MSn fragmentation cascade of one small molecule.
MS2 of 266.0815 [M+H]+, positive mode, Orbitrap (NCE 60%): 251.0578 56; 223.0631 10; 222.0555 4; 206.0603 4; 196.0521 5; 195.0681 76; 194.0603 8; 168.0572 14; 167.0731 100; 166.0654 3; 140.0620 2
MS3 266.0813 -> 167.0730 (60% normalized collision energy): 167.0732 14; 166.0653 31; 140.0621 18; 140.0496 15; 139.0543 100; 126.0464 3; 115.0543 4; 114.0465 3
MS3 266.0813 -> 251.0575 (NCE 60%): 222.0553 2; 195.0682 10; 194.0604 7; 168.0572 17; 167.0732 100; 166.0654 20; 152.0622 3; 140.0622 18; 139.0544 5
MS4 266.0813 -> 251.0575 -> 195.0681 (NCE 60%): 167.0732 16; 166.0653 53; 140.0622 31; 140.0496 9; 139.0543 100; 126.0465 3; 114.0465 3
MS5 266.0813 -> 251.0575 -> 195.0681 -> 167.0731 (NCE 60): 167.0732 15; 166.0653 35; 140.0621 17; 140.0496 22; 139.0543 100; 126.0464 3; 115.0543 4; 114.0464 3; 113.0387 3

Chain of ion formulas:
C16H12NO3+ -(CH3)-> C15H9NO3+ -(C2O2)-> C13H9NO+ -(CO)-> C12H9N+
1. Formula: C16H11NO3
2. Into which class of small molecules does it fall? Aristolactams
3. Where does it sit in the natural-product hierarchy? Alkaloids; Tyrosine alkaloids; Aporphine alkaloids
4. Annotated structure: COc1cc2c3c(cc4ccccc4c3c1O)NC2=O
5. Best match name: Piperolactam A
6. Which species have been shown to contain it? Piper longum, Houttuynia cordata and 19 more
